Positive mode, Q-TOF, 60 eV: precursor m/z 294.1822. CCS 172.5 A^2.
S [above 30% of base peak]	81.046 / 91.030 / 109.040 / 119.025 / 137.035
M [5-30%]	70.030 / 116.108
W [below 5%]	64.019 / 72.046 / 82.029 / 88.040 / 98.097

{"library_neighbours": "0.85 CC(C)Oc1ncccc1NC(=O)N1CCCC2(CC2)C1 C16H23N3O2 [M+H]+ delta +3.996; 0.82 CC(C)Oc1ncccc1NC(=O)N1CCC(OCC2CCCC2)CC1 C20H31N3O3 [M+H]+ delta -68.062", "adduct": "[M+H]+", "formula": "C15H23N3O3", "fragments": "137.035 C6H5N2O2+; 119.025 C6H3N2O+; 91.030 C5H3N2+", "rdbe": "6", "name": "3-ethyl-N-[2-(propan-2-yloxy)pyridin-3-yl]morpholine-4-carboxamide", "smiles": "CCC1COCCN1C(=O)Nc1cccnc1OC(C)C"}
